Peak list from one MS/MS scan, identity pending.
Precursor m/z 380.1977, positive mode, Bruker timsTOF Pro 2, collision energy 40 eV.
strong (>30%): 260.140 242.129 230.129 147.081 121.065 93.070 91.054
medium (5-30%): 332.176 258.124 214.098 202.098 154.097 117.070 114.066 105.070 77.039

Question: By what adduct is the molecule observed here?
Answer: [M+H]+
Question: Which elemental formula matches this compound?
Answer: C22H25N3O3
Question: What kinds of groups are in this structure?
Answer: alcohol; benzene ring
Question: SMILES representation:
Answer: n1(CC)c(C2OCCC2c2ccccc2)nn(Cc2ccc(CO)cc2)c1=O
Question: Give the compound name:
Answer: 4-ethyl-1-{[4-(hydroxymethyl)phenyl]methyl}-3-[(2S,3S)-3-phenyloxolan-2-yl]-4,5-dihydro-1H-1,2,4-triazol-5-one
